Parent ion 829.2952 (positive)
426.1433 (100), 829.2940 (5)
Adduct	[2M+Na]+
Neutral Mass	403.1532
Formula	C23H21N3O4
Fragments	426.1433 C23H21N3NaO4+
Instrument	Bruker timsTOF Pro 2
Collision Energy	stepped 20/40/60 eV
Ccs	282.6
